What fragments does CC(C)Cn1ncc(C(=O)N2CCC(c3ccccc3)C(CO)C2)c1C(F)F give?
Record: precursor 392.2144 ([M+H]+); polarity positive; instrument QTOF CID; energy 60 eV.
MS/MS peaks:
major [> 30 %] at m/z 145.021.
moderate [5–30 %] at m/z 125.015, 127.031.
minor [≤ 5 %] at m/z 91.054, 98.004, 109.039, 123.019.
